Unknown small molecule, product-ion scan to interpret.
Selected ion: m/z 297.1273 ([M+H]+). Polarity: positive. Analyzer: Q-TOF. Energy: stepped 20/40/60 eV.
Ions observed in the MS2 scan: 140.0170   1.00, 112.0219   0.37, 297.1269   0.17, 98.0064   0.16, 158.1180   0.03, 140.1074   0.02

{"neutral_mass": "296.1195", "formula": "C14H20N2O3S", "groups": "carboxylic acid, amide, piperidine, thiazole", "smiles": "O=C(O)CCC1CCCCN1C(=O)CCc1nccs1"}
